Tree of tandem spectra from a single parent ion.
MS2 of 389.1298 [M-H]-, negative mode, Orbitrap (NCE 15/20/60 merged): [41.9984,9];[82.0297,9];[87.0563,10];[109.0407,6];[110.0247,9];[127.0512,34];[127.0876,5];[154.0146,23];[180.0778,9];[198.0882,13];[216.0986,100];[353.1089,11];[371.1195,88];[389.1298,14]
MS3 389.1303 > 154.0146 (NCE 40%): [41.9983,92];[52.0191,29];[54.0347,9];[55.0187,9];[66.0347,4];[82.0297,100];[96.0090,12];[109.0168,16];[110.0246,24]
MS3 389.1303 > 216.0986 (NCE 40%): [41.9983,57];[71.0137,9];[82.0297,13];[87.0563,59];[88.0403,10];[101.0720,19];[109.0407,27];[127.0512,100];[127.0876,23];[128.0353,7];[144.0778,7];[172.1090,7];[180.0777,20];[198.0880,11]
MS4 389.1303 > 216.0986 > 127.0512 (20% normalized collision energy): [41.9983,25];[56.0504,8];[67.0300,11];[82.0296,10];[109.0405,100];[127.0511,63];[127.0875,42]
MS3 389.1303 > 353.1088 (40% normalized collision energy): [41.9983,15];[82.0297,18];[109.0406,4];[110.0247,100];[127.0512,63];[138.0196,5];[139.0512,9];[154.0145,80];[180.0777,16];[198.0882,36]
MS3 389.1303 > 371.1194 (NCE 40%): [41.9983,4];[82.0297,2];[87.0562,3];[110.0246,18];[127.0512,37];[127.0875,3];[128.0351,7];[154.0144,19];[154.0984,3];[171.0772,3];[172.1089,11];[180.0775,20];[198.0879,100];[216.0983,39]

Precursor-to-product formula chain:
C14H21N4O9- -(C8H17N3O5)-> C6H4NO4-
C14H21N4O9- -(C6H7NO5)-> C8H14N3O4- -(C3H7NO2)-> C5H7N2O2-
C14H21N4O9- -(H4O2)-> C14H17N4O7-
C14H21N4O9- -(H2O)-> C14H19N4O8-
Write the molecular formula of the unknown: C14H22N4O9. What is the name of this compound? Epitalon. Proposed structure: CC(N)C(=O)NC(CCC(=O)O)C(=O)NC(CC(=O)O)C(=O)NCC(=O)O.
